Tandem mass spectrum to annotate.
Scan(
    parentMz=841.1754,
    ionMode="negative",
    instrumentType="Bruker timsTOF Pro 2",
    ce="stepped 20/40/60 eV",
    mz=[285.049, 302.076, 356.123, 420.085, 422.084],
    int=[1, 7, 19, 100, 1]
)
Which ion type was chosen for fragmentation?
[2M-H]-
Monoisotopic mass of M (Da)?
421.0919
Parent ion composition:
C32H35F6N6O10S2-
Write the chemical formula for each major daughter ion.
302.076 C12H11F3N3O3-
m/z 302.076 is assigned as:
C12H11F3N3O3-
What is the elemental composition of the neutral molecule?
C16H18F3N3O5S
Double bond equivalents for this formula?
8
Q: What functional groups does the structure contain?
lactam; sulfone; urea; benzene ring; trifluoromethyl
Output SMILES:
c1(N2CCC(NC(=O)NCC3CS(=O)(=O)C3)C2=O)cccc(OC(F)(F)F)c1
